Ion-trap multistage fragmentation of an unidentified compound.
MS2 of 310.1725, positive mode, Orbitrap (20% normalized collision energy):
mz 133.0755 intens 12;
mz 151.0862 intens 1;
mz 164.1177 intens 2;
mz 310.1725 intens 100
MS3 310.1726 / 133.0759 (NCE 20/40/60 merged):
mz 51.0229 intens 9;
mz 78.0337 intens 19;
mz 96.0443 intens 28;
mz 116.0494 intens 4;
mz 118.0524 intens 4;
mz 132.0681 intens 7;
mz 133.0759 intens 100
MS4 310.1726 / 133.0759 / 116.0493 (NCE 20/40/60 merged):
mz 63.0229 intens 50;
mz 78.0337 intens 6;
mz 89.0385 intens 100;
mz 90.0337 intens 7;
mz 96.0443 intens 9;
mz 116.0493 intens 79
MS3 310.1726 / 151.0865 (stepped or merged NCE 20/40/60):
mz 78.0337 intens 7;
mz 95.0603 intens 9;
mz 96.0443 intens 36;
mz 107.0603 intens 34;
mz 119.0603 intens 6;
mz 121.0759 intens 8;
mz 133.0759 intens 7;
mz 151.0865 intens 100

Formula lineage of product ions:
C16H22F2N3O+, minus C8H13F2NO gives C8H9N2+, minus H3N gives C8H6N+
C16H22F2N3O+, minus C8H11F2N gives C8H11N2O+
1. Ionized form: [M+H]+
2. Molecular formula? C16H21F2N3O
3. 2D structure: CN(C(=O)C1CCC(F)(F)CC1)C1CN(c2ccccn2)C1
